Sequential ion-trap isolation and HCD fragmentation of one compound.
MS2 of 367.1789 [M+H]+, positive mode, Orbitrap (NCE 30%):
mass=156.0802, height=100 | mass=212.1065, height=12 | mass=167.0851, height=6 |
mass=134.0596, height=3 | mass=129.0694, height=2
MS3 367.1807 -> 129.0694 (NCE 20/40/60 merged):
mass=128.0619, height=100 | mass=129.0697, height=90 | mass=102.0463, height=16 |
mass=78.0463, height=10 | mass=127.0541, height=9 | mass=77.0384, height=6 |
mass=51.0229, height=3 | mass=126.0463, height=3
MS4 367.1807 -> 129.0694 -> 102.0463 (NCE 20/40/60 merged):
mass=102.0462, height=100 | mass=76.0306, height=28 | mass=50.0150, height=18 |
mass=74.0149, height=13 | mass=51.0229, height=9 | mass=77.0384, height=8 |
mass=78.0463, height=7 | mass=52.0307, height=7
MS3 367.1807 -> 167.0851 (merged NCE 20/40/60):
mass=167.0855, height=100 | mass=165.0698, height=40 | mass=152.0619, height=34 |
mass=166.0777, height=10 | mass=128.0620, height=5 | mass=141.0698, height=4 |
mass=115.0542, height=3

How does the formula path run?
C25H23N2O+ -(C15H14N2O)-> C10H9+ -(C2H3)-> C8H6+
C25H23N2O+ -(C12H12N2O)-> C13H11+
Q: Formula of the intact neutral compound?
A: C25H22N2O
Q: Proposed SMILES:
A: O=C(C(c1ccccc1)c1ccccc1)N1CCc2[nH]c3ccccc3c2C1
